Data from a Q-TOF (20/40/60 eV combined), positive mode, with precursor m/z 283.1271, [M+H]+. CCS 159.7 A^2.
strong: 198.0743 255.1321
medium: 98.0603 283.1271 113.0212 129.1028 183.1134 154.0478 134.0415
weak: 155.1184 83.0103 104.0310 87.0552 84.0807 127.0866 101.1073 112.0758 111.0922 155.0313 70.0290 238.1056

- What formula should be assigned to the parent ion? C11H18F3N2O3+
- Which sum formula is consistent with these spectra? C11H17F3N2O3
- DBE: 3
- Structure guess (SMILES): C(=O)(CCOCC(F)(F)F)N1CCNC(=O)C1CC
